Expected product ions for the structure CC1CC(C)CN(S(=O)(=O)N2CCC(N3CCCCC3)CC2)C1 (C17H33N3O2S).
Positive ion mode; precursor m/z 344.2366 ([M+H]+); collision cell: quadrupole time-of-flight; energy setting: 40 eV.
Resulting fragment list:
82.0654 111 C5H8N+
84.0812 362 C5H10N+
112.1126 659 C7H14N+
148.0435 251 C5H10NO2S+
167.1545 179 C10H19N2+
176.0746 261 C7H14NO2S+
177.0703 212
205.1014 345
217.1007 121 C9H17N2O2S+
231.1168 999 C10H19N2O2S+
259.1479 625 C12H23N2O2S+
344.2368 100 C17H34N3O2S+
CCS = 181.0
